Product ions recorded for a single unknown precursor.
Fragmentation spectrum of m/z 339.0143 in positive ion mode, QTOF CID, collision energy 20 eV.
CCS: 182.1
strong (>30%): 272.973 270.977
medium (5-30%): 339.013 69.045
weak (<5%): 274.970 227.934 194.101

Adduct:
[M+H]+
What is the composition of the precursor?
C13H12ClN4OS2+
Top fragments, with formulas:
270.977 C10H8ClN2OS2+, 69.045 C3H5N2+
The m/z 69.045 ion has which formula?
C3H5N2+
Based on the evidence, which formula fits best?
C13H11ClN4OS2
RDBE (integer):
10
Moieties:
amide, thiophene, imidazole, thiazole, aryl chloride
Canonical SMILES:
O=C(NCCn1ccnc1)c1cnc(-c2ccc(Cl)s2)s1
